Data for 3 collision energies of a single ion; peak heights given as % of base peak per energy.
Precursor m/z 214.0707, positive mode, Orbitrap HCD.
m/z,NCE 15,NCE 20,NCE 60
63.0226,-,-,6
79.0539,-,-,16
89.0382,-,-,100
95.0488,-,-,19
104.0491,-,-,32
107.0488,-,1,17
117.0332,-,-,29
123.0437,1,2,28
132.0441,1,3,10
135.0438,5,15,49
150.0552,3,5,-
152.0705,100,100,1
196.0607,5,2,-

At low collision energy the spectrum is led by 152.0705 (C8H10NO2+); at high energy, 89.0382 (C7H5+) takes over.
Which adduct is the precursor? [M+H]+
Identify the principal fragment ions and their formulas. 152.0705 C8H10NO2+; 135.0438 C8H7O2+; 132.0441 C8H6NO+; 123.0437 C7H7O2+; 117.0332 C8H5O+; 107.0488 C7H7O+; 104.0491 C7H6N+; 95.0488 C6H7O+
Formula: C9H11NO5
Likely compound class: Carboxylic acids and derivatives / Amino acids, peptides, and analogues
Identify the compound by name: droxidopa
Please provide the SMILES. NC(C(=O)O)C(O)c1ccc(O)c(O)c1
